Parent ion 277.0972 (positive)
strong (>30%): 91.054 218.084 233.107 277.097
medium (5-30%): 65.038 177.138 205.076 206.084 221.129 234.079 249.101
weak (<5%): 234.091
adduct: [M+H]+
neutral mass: 276.0899
formula: C17H12N2O2
fragments: 234.079 C15H10N2O+; 233.107 C16H13N2+; 218.084 C15H10N2+; 206.084 C14H10N2+; 205.076 C14H9N2+
smiles: Cn1c(O)c(C2=c3ccccc3=NC2=O)c2ccccc21
name: Meisoindigo
instrument: Orbitrap ID-X, MSn scans merged into one pseudo-MS2
collision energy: stepped or merged NCE 20/40/45/60
